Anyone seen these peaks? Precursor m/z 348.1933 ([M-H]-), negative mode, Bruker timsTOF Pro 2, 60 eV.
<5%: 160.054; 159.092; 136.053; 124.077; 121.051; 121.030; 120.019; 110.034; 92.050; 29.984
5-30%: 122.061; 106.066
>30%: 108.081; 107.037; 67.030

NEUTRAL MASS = 349.2002
FORMULA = C18H27N3O4
PRECURSOR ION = C18H26N3O4-
FRAGMENTS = 136.053 C6H6N3O-, 122.061 C7H8NO-, 121.030 C7H5O2-, 106.066 C7H8N-, 92.050 C6H6N-, 67.030 C3H3N2-
SMILES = n1ccc(C(=O)NC2(C(=O)O)CC(OCC)C2(C)C)n1C1CCCC1
